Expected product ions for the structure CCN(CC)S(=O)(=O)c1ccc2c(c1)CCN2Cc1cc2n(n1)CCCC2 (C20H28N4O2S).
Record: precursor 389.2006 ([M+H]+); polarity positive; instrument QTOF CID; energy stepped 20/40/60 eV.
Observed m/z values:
peak_mz | I
135.0926 | 1.00
252.1505 | 0.23
253.1573 | 0.12
268.1452 | 0.11
316.1124 | 0.10
Ion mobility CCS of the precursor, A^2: 202.5
